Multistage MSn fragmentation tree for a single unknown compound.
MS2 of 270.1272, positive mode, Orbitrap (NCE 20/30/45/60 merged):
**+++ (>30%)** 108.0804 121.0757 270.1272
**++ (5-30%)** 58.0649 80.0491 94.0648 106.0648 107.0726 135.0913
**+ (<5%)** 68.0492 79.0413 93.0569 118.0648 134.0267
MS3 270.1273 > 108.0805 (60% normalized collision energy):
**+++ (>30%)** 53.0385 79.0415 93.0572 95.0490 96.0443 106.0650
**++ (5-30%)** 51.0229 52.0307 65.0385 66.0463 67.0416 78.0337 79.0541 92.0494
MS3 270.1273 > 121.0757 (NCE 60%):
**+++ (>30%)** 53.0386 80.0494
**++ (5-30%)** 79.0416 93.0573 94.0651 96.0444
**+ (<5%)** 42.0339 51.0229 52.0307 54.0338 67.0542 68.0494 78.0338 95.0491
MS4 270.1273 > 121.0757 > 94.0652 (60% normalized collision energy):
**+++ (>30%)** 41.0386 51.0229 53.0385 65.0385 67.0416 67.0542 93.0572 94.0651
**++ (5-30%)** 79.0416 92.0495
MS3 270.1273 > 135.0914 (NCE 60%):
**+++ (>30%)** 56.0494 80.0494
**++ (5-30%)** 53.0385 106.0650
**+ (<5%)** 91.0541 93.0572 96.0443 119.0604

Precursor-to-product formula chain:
C12H20N3O2S+ -(C5H10N2O2S)-> C7H10N+
C12H20N3O2S+ -(C5H11NO2S)-> C7H9N2+ -(CHN)-> C6H8N+
C12H20N3O2S+ -(C4H9NO2S)-> C8H11N2+
{"adduct": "[M+H]+", "formula": "C12H19N3O2S", "smiles": "CC(c1cccnc1)N(C)S(=O)(=O)N1CCCC1"}
